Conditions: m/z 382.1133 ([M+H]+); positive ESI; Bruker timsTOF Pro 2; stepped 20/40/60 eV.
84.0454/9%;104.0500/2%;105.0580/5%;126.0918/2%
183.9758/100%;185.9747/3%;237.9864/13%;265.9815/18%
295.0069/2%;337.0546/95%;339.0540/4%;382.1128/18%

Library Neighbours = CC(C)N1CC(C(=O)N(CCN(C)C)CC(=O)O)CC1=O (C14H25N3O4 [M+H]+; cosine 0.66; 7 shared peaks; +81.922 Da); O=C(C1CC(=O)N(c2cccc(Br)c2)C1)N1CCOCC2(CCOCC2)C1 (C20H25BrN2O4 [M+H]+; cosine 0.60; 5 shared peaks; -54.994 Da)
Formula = C17H24BrN3O2
Neutral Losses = C2H7N (dimethylamine or ethylamine) to 337.0546
Groups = amide, lactam, tertiary amine, benzene ring, aryl bromide
Smiles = CC(C)N1CC(C(=O)Nc2ccc(CN(C)C)c(Br)c2)CC1=O
